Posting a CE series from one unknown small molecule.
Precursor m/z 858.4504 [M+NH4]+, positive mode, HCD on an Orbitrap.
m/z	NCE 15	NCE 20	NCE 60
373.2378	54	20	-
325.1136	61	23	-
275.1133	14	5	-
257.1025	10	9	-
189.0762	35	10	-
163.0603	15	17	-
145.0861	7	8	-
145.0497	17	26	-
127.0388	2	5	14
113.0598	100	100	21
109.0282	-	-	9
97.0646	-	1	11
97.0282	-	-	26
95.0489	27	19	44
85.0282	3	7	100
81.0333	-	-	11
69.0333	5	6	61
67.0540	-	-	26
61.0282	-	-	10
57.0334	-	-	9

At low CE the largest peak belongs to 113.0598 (C6H9O2+); by high CE, 85.0282 (C4H5O2+) is largest.
1. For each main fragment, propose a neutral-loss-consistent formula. 373.2378 C23H33O4+; 325.1136 C12H21O10+; 275.1133 C12H19O7+; 189.0762 C8H13O5+; 163.0603 C6H11O5+; 145.0497 C6H9O4+; 127.0388 C6H7O3+; 113.0598 C6H9O2+
2. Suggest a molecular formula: C42H64O17
3. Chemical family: Steroids and steroid derivatives / Steroidal glycosides
4. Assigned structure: COC1CC(OC2CCC3(C)C(=CCC4C3CCC3(C)C(C5=CC(=O)OC5)CCC43O)C2)OC(C)C1OC1OC(COC2OC(CO)C(O)C(O)C2O)C(O)C(O)C1O
